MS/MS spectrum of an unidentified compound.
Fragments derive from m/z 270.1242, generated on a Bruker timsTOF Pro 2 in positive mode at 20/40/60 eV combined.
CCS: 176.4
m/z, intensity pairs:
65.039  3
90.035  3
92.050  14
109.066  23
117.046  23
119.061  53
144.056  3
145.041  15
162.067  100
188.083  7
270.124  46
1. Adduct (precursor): [M+H]+
2. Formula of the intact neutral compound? C15H15N3O2
3. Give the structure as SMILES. Cc1ccc(C(C)NC(=O)c2ccc3[nH]cnc3c2)o1
